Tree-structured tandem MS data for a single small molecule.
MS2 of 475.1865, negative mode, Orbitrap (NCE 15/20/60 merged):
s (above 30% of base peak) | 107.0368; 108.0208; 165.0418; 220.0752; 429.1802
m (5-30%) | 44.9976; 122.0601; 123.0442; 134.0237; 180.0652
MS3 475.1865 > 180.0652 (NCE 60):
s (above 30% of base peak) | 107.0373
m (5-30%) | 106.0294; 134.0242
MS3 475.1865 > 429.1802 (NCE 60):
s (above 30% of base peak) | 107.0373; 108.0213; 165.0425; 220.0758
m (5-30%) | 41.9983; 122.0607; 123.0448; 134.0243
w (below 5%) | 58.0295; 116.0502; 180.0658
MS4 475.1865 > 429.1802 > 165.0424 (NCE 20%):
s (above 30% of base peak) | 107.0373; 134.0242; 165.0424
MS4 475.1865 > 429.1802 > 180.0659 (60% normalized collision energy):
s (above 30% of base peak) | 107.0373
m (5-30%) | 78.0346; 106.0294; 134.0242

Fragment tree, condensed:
C27H27N2O6- -(C18H17NO3)-> C9H10NO3-
C27H27N2O6- -(CH2O2)-> C26H25N2O4- -(C18H18NO)-> C8H7NO3-
C27H27N2O6- -(CH2O2)-> C26H25N2O4- -(C17H15NO)-> C9H10NO3-
adduct	[M+HCOO]-
formula	C26H26N2O4
smiles	COc1ccc(OCC(=O)NCC(c2ccc(OC)cc2)c2c[nH]c3ccccc23)cc1
name	N-[2-(1H-indol-3-yl)-2-(4-methoxyphenyl)ethyl]-2-(4-methoxyphenoxy)acetamide
